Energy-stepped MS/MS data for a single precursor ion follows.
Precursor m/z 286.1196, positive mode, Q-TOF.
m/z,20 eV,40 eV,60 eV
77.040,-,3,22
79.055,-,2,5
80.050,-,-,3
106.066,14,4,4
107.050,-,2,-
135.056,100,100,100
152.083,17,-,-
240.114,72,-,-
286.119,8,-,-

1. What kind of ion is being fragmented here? [M+H]+
2. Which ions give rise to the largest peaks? 240.114 C14H14N3O+; 152.083 C7H10N3O+; 135.056 C7H7N2O+; 106.066 C7H8N+; 77.040 C6H5+
3. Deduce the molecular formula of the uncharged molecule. C15H15N3O3
4. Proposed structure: O=C(NC(C(=O)O)c1ccccc1)c1n[nH]c2c1CCC2
